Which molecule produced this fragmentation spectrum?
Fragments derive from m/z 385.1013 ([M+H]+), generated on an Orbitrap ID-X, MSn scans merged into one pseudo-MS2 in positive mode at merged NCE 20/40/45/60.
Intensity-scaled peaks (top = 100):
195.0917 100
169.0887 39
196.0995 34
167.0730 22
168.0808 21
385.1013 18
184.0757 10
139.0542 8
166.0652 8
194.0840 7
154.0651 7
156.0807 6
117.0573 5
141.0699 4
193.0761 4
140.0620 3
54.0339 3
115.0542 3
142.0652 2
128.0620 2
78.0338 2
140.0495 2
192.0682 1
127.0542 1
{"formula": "C20H17FN2O3S", "smiles": "COc1ccc(F)cc1S(=O)(=O)N1CCc2cc(-c3ccncc3)ccc21"}
